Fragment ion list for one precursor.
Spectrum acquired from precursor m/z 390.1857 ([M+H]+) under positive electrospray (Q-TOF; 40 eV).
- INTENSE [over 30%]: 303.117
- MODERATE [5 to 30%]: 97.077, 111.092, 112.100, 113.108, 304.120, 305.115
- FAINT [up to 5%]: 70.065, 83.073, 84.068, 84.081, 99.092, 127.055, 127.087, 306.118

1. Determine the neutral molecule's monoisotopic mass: 389.1773
2. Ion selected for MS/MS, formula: C20H28N3O3S+
3. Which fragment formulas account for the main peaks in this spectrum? 303.117 C16H19N2O2S+, 113.108 C6H13N2+, 112.100 C6H12N2+, 111.092 C6H11N2+, 97.077 C5H9N2+
4. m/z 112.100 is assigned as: C6H12N2+
5. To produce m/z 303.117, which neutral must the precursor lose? C4H9NO
6. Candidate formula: C20H27N3O3S
7. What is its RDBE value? 9
8. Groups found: amide; tertiary amine; sulfonamide; benzene ring; piperazine
9. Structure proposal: CCCNC(=O)C(C)N1CCN(S(=O)(=O)c2ccc3ccccc3c2)CC1
